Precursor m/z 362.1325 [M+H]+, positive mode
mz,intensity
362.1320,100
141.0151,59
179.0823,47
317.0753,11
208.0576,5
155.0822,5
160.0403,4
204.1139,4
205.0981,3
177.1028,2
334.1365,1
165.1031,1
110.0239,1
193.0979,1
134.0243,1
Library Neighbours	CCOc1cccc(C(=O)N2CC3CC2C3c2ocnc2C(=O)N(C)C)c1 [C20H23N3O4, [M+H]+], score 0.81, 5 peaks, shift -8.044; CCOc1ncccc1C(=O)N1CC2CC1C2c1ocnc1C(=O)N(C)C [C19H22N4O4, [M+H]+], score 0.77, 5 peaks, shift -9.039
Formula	C18H17F2N3O3
Precursor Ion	C18H18F2N3O3+
Fragments	317.0753 C16H11F2N2O3+, 208.0576 C11H8F2NO+, 141.0151 C7H3F2O+
Smiles	c1c(F)ccc(F)c1C(=O)N1CC2CC1C2c1ocnc1C(=O)N(C)C
Name	5-[2-(2,5-difluorobenzoyl)-2-azabicyclo[2.1.1]hexan-5-yl]-N,N-dimethyl-1,3-oxazole-4-carboxamide
Instrument	Bruker timsTOF Pro 2
Collision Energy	20 eV
